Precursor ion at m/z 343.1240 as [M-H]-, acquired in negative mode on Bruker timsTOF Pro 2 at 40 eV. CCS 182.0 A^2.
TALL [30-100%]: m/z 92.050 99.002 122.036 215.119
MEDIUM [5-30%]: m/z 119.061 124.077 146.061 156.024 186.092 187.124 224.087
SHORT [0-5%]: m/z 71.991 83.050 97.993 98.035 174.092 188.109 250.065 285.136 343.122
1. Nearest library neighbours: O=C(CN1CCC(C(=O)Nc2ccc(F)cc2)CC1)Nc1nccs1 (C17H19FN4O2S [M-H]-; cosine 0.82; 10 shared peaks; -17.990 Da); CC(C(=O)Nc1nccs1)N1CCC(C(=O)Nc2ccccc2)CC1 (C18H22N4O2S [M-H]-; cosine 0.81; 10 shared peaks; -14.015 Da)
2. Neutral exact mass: 344.1307
3. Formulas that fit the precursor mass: C9H22ClFN8OS (+0.8 ppm), C11H26Cl2N6S (-1.1 ppm), C17H20N4O2S (+1.7 ppm), C14H18F6N2O (-3.1 ppm), C24H21Cl (-5.5 ppm); 72 CHNOPSFCl formulas within 10 ppm
4. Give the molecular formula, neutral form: C17H20N4O2S
5. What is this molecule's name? N-phenyl-1-{[(1,3-thiazol-2-yl)carbamoyl]methyl}piperidine-3-carboxamide
6. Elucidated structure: O=C(CN1CCCC(C(=O)Nc2ccccc2)C1)Nc1nccs1
